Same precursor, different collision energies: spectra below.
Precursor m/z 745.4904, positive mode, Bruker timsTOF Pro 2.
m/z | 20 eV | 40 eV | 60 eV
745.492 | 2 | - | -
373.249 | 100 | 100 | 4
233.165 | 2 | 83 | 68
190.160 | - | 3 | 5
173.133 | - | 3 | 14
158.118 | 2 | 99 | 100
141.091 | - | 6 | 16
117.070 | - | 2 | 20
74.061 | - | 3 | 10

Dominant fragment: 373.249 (C22H33N2O3+) at low energy, 158.118 (C8H16NO2+) at high energy.
Q: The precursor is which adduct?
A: [2M+H]+
Q: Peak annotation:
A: 373.249 C22H33N2O3+; 233.165 C14H21N2O+; 173.133 C13H17+; 158.118 C8H16NO2+; 141.091 C8H13O2+; 117.070 C9H9+
Q: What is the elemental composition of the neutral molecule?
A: C22H32N2O3
Q: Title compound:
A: 1-{2,6-dioxaspiro[4.5]decan-9-yl}-3-{[(1R,3S)-3-(propan-2-yl)-2,3-dihydro-1H-inden-1-yl]methyl}urea
Q: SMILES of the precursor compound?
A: CC(C)C1CC(CNC(=O)NC2CCOC3(CCOC3)C2)c2ccccc21
